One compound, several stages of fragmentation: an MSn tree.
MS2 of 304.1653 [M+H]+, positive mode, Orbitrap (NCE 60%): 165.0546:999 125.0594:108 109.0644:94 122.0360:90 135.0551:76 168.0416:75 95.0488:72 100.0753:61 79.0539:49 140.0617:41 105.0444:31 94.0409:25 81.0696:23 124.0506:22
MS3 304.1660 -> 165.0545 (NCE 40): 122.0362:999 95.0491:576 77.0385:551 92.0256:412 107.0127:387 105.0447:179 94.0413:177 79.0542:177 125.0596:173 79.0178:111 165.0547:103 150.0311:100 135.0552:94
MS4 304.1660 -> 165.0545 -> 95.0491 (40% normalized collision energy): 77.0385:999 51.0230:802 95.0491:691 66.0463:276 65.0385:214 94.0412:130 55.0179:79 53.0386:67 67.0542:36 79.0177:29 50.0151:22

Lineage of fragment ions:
C16H22N3O3+ -(C7H13N3)-> C9H9O3+ -(C3H2O2)-> C6H7O+
{"formula": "C16H21N3O3", "smiles": "COc1ccc(OC)c(C(=O)Nc2cc(C)nn2C(C)C)c1"}
